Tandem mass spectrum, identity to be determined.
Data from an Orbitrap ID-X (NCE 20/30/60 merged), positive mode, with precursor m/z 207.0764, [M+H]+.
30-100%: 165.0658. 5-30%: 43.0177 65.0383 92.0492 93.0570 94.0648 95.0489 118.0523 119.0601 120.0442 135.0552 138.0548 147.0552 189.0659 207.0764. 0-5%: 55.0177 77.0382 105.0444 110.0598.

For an [M+H]+ ion, the uncharged species has mass 207.0764 - 1.0073 = 206.0691 Da.
Exam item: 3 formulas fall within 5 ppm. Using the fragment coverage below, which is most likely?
C10H10N2O3 -0.1 ppm, 100%
C8H12F2N2S +1.0 ppm, 18%
C5H11ClN6O +4.1 ppm, 58%
Under C10H10N2O3, m/z 94.0648 reads as C6H8N+; under C5H11ClN6O it has no valid formula.
Given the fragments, C10H10N2O3 is the most plausible formula (-0.1 ppm; RDBE 7).
Peak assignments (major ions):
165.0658 C8H9N2O2+, loss of C2H2O
147.0552 C8H7N2O+, loss of C2H4O2
138.0548 C7H8NO2+, loss of C3H3NO
135.0552 C7H7N2O+, loss of C3H4O2
120.0442 C7H6NO+, loss of C3H5NO2
95.0489 C6H7O+, loss of C4H4N2O2
94.0648 C6H8N+, loss of C4H3NO3
Proposed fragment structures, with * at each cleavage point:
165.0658 *CNc1ccc(C(=O)O)cc1N*
So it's O=C1CCNc2ccc(C(=O)O)cc2N1, which fits C10H10N2O3.
